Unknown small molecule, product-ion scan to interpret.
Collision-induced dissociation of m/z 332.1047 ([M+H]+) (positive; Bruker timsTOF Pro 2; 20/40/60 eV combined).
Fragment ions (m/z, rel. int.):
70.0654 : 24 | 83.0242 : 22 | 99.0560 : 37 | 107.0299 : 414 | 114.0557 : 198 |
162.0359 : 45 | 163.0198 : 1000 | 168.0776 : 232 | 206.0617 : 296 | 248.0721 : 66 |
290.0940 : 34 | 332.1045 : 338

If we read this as [M+H]+, the neutral should be 332.1047 - 1.0073 = 331.0974 Da.
Candidates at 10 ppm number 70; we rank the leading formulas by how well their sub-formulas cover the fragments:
C9H14FN9O2S -0.3 ppm, 100%
C8H16ClF2N7O3 +0.9 ppm, 100%
C16H14FN3O4 +1.8 ppm, 100%
No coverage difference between C16H14FN3O4 and C9H14FN9O2S was observed; formula = C16H14FN3O4 (+1.8 ppm, RDBE 11).
Peak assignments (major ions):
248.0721 C13H11FNO3+, loss of C3H4N2O
206.0617 C11H9FNO2+, loss of C5H6N2O2
163.0198 C9H4FO2+, loss of C7H11N3O2
114.0557 C5H8NO2+, loss of C11H7FN2O2
107.0299 C7H4F+, loss of C9H11N3O4
Annotated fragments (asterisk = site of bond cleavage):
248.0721 *C1CN(C(=O)c2cc3cc(F)ccc3o2)CCO1
163.0198 *C(=O)c1cc2cc(F)ccc2o1
114.0557 *C(=O)N1CCOC(*)C1
The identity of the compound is Cc1nnc(C2CN(C(=O)c3cc4cc(F)ccc4o3)CCO2)o1, formula C16H14FN3O4.
